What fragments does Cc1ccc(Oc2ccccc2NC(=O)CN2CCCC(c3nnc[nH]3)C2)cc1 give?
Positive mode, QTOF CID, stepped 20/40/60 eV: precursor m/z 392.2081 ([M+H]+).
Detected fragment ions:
strong (>30%): 392.209 [C22H26N5O2+] 165.114 [C8H13N4+] 122.072 [C6H8N3+]
medium (5-30%): 96.056 [C4H6N3+]
weak (<5%): 137.083 [C6H9N4+] 136.088 [C7H10N3+] 96.081 [C6H10N+] 95.061 [C5H7N2+]
CCS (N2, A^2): 200.2
